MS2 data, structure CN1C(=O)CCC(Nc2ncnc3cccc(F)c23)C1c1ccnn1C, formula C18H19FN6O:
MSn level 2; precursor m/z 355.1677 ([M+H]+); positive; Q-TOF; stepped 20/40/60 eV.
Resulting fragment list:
major (30-100%) at m/z 192.1140 [C10H14N3O+], 355.1682 [C18H20FN6O+].
moderate (5-30%) at m/z 138.1035, 164.0637 [C8H7FN3+], 164.1189, 282.1153 [C15H13FN5+], 296.1314 [C16H15FN5+], 324.1267 [C17H15FN5O+].
CCS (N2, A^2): 179.6
